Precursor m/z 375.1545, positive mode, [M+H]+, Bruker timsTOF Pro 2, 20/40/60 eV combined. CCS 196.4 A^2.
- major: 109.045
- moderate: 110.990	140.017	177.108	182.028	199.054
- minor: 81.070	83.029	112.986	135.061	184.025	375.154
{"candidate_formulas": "C20H23FN2O2S (+2.1 ppm), C15H29F2O4PS (-5.3 ppm), C16H32Cl2O3S (+6.2 ppm); 106 CHNOPSFCl formulas within 10 ppm", "formula": "C20H23FN2O2S", "fragments": "182.028 C8H8NO2S+; 177.108 C12H14F+; 135.061 C9H8F+; 110.990 C5H3OS+; 109.045 C7H6F+", "smiles": "O=C(CCNC(=O)c1cccs1)NC(c1ccc(F)cc1)C1CCCC1"}
